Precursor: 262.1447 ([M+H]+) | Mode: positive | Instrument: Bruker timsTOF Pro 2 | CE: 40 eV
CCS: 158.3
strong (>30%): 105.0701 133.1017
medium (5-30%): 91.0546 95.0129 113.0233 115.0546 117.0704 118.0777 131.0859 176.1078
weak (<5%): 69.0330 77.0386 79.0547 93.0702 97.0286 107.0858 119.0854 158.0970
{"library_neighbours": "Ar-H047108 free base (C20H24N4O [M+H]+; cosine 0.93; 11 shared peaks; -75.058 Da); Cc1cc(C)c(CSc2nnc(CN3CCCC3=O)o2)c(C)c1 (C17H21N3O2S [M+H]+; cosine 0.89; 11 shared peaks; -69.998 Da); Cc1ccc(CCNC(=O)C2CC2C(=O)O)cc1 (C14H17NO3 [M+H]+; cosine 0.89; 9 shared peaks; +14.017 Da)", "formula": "C15H19NO3", "diagnostic_ions": "91.0546 = benzyl/tropylium", "smiles": "Cc1ccc(CCNC(=O)C2(C(=O)O)CC2)c(C)c1"}
